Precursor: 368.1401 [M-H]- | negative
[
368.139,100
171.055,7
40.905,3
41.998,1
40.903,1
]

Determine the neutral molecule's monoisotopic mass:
369.1477
Formula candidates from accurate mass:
C23H19N3O2 (-0.9 ppm), C18H20ClN7 (+1.4 ppm), C16H19N9S (-2.8 ppm), C16H24FN5S2 (+4.5 ppm), C17H24ClN3O4 (+5.0 ppm); 40 CHNOPSFCl formulas within 5 ppm
Formula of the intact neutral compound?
C23H19N3O2
How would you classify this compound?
Indoles
Groups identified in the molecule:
imide, benzene ring, indole
Proposed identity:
Tivantinib
SMILES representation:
O=C1NC(=O)C(c2cn3c4c(cccc24)CCC3)C1c1c[nH]c2ccccc12
MS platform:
Orbitrap ID-X
Which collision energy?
20% (normalized)
